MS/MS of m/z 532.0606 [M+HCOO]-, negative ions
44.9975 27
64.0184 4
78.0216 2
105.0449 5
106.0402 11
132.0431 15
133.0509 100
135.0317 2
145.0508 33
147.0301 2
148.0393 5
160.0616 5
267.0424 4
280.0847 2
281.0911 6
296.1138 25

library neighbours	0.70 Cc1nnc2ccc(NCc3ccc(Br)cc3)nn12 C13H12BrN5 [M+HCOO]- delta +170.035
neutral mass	487.0637
formula	C22H19Cl2N5O2S
precursor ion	C23H20Cl2N5O4S-
smiles	COc1ccc(C(=O)NCCc2nnc3ccc(SCc4ccc(Cl)cc4Cl)nn23)cc1
instrument	Orbitrap ID-X
collision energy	NCE 60%
